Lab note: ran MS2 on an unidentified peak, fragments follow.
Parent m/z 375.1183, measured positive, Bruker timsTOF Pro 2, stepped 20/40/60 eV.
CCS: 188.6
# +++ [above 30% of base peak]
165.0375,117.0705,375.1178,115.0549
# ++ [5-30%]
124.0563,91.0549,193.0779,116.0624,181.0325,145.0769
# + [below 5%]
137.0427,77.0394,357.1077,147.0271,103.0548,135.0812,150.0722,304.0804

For [M+H]+ the neutral molecule weighs 375.1183 - 1.0073 = 374.1110.
136 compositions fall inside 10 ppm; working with C19H19FN2O3S (+2.6 ppm; RDBE 11).
Going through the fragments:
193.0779 C10H10FN2O+, loss of C9H10O2S
124.0563 C7H7FN+, loss of C12H13NO3S
116.0624 C9H8+, loss of C10H12FN2O3S
Here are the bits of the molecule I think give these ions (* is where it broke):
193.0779 *NC1CCN(c2ccccc2F)C1=O
124.0563 *CN(*)c1ccccc1F
116.0624 *c1ccc2c(c1)CCC2
The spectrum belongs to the C19H19FN2O3S compound c1cccc(F)c1N1CCC(NS(=O)(=O)c2ccc3c(c2)CCC3)C1=O.
